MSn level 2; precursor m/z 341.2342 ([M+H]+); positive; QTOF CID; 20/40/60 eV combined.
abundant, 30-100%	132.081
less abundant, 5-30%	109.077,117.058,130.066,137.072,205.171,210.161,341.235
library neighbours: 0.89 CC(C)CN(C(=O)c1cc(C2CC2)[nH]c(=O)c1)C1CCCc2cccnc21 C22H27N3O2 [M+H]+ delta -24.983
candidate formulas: C20H28N4O (+1.8 ppm), C19H32O5 (+5.7 ppm), C13H25FN10 (+6.3 ppm), C14H33ClN4O3 (+8.2 ppm); 21 CHNOPSFCl formulas within 10 ppm
formula: C20H28N4O
fragments: 210.161 C11H20N3O+; 205.171 C13H21N2+; 132.081 C9H10N+; 117.058 C8H7N+; 109.077 C6H9N2+
smiles: Cc1n[nH]c(C)c1CC(=O)N(CC(C)C)C1CCCc2cccnc21
